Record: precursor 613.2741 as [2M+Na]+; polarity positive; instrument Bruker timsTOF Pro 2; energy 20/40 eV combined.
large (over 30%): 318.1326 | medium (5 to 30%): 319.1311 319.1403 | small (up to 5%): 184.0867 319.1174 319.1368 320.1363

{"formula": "C16H17N5O", "fragments": "318.1326 C16H17N5NaO+", "name": "2,5,7-trimethyl-N-(5-methylpyridin-2-yl)pyrazolo[1,5-a]pyrimidine-3-carboxamide", "smiles": "Cc1ccc(NC(=O)c2c(C)nn3c(C)cc(C)nc23)nc1"}
